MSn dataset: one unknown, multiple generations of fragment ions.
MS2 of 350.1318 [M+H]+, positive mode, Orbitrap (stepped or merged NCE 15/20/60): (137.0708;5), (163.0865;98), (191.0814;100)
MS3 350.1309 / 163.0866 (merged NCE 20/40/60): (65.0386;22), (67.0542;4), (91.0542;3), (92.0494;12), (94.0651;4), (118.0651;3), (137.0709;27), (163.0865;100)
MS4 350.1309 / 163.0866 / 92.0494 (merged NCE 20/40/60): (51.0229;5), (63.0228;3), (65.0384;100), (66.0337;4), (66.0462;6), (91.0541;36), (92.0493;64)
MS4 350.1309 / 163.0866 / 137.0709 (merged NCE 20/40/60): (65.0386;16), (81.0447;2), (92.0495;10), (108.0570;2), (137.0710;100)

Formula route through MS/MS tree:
C17H18F2N3O3+, minus C8H7F2NO2 gives C9H11N2O+, minus C3H5NO gives C6H6N+
C17H18F2N3O3+, minus C8H7F2NO2 gives C9H11N2O+, minus C2H2 gives C7H9N2O+
Formula: C17H17F2N3O3
Smiles: CC(C(=O)Nc1cccc(OC(F)F)c1)n1nc2c(cc1=O)CCC2
